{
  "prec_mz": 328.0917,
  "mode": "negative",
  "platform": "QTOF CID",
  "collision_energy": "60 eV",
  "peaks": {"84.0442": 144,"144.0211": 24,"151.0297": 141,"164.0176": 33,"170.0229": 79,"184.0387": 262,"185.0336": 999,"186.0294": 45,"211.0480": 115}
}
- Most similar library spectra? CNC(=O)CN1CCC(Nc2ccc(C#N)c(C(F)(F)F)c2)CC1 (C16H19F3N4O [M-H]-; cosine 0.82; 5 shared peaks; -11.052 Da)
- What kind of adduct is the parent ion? [M+HCOO]-
- Proposed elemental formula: C13H12F3N3O
- Write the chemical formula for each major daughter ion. 211.0480 C10H6F3N2-, 185.0336 C8H4F3N2-, 184.0387 C9H5F3N-, 170.0229 C8H3F3N-, 84.0442 C4H6NO-
- The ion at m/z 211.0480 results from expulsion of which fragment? C4H7NO3
- Structure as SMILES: C1CN(c2ccc(C#N)c(C(F)(F)F)c2)CC1C(N)=O
- Can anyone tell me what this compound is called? 1-[4-cyano-3-(trifluoromethyl)phenyl]pyrrolidine-3-carboxamide
